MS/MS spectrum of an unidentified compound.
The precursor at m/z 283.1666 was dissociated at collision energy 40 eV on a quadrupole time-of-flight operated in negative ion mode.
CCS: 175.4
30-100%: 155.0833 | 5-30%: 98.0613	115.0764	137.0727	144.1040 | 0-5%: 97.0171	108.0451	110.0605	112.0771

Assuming [M-H]-, what neutral mass results? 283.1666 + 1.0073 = 284.1739 Da.
Mass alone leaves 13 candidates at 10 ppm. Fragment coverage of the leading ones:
C14H24N2O4 +0.9 ppm, 100%
C9H25ClN6O2 +4.0 ppm, 21%
C8H25N6O3P +4.6 ppm, 28%
C12H21FN6O -7.8 ppm, 87%
C12H23F3N2O2 +9.5 ppm, 25%
C14H24N2O4 explains m/z 144.1040 as C7H14NO2-, a fragment for which C12H21FN6O has no subformula.
Record: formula C14H24N2O4; mass accuracy +0.9 ppm; RDBE 4; chosen by fragment support.
Main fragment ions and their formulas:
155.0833 C7H11N2O2-, loss of C7H12O2
144.1040 C7H14NO2-, loss of C7H9NO2
137.0727 C7H9N2O-, loss of C7H14O3
115.0764 C6H11O2-, loss of C8H12N2O2
98.0613 C5H8NO-, loss of C9H15NO3
Annotation: CC(C)CC(CNC(=O)C1CCN(C)C(=O)C1)C(=O)O, C14H24N2O4
